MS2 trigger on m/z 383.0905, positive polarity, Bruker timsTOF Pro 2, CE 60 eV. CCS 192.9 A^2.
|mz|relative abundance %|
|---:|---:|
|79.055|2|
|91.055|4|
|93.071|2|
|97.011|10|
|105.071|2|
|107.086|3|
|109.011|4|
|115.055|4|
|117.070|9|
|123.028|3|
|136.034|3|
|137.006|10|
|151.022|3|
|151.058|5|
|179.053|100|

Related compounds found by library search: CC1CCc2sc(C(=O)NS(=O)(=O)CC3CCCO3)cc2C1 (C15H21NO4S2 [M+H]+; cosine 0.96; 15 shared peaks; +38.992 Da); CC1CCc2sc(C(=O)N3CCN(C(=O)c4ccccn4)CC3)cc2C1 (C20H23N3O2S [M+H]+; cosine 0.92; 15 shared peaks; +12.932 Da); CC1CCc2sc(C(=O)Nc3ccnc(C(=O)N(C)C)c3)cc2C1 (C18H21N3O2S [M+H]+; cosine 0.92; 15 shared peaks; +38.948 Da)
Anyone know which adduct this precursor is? [M+H]+
Exact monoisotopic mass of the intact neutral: 382.0821
Deduce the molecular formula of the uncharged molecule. C17H19FN2O3S2
Annotate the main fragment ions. 179.053 C10H11OS+, 151.058 C9H11S+, 137.006 C7H5OS+, 109.011 C6H5S+, 97.011 C5H5S+
Substructures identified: amide; aniline nitrogen; sulfonamide; benzene ring; thiophene; aryl fluoride
SMILES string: C(=O)(Nc1ccc(F)c(NS(C)(=O)=O)c1)c1cc2c(s1)CCC(C)C2
